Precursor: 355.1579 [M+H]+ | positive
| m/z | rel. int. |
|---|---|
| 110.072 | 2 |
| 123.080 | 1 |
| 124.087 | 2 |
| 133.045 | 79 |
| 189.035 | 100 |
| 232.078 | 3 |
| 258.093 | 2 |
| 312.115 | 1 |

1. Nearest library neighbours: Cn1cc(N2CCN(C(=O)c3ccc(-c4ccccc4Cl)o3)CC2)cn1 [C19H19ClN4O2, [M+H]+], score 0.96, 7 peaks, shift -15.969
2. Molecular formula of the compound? C19H19FN4O2
3. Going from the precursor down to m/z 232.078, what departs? C6H9N3
4. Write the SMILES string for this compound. Cn1cc(N2CCN(C(=O)c3ccc(-c4ccc(F)cc4)o3)CC2)cn1
5. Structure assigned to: 1-[5-(4-fluorophenyl)furan-2-carbonyl]-4-(1-methyl-1H-pyrazol-4-yl)piperazine
6. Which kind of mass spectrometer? Bruker timsTOF Pro 2
7. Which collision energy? 40 eV
